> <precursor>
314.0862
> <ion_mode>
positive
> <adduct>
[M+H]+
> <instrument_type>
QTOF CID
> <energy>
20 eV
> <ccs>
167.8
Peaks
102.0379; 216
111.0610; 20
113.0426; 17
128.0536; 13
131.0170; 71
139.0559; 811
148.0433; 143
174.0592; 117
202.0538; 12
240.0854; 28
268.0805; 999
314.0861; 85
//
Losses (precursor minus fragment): CH2O2 (formic acid (or H2O + CO)) to 268.0805
What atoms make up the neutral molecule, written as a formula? C14H16FNO4S
In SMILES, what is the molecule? C1CC(NC(=O)C(C)Oc2cccc(F)c2)(C(=O)O)CS1
